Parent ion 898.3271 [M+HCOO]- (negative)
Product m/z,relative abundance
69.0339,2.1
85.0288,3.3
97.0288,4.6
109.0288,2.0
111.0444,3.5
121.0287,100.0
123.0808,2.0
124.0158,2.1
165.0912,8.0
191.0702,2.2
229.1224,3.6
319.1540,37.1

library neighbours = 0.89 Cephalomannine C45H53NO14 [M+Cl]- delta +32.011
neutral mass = 853.3310
formula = C47H51NO14
smiles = CC(=O)OC1C(=O)C2(C)C(O)CC3OCC3(OC(C)=O)C2C(OC(=O)c2ccccc2)C2(O)CC(OC(=O)C(O)C(NC(=O)c3ccccc3)c3ccccc3)C(C)=C1C2(C)C
reported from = Taxus cuspidata, Taxus baccata and others
instrument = Orbitrap ID-X
collision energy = 60% (normalized)
